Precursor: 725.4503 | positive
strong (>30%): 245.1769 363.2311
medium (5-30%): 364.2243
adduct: [2M+H]+
formula: C21H26N6
fragments: 363.2311 C21H27N6+; 245.1769 C14H21N4+
smiles: n1cnc(N2CCCC2Cn2cnc3ccccc32)cc1N1CCCCC1
instrument: Bruker timsTOF Pro 2
collision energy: 20/40/60 eV combined
ccs: 262.3
